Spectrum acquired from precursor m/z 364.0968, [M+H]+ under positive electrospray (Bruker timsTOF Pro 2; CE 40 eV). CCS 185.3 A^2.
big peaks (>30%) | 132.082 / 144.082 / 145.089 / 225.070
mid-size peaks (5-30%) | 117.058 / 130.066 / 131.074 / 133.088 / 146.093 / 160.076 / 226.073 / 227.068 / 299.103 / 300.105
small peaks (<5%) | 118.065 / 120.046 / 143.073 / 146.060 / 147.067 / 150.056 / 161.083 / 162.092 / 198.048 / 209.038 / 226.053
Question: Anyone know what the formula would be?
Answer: C16H17N3O5S
Question: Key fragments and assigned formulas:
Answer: 225.070 C10H13N2O2S+; 145.089 C10H11N+; 132.082 C9H10N+
Question: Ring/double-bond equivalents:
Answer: 10
Question: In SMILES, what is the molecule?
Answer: NS(=O)(=O)c1ccc2c(c1)CCN2CCOc1ccccc1[N+](=O)[O-]
